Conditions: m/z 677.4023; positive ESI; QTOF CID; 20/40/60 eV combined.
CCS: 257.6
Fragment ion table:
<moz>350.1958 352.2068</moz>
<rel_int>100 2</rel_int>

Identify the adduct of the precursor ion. [2M+Na]+. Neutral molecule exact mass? 327.2059. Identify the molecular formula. C18H25N5O. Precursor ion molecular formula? C36H50N10NaO2+.
